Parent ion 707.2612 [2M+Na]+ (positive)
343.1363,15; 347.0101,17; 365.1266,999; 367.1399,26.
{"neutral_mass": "342.1368", "formula": "C22H18N2O2", "fragments": "365.1266 C22H18N2NaO2+", "instrument": "Bruker timsTOF Pro 2", "collision_energy": "stepped 20/40/60 eV", "ccs": "263.5"}
